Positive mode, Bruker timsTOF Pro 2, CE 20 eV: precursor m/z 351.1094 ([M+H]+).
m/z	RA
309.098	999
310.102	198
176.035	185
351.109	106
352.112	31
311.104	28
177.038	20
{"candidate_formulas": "C13H17F3N4O2S (-0.9 ppm), C18H14N4O4 (+1.8 ppm), C17H19ClN2O4 (-3.5 ppm), C13H23ClN4OS2 (+5.5 ppm), C12H19ClN4O6 (+8.0 ppm); 102 CHNOPSFCl formulas within 10 ppm", "formula": "C18H14N4O4", "fragments": "309.098 C16H13N4O3+; 176.035 C9H6NO3+", "rdbe": "14", "groups": "amide; benzene ring", "smiles": "Cc1nc(-c2cccc(NC(=O)c3cccc4c3oc(=O)n4C)c2)no1"}
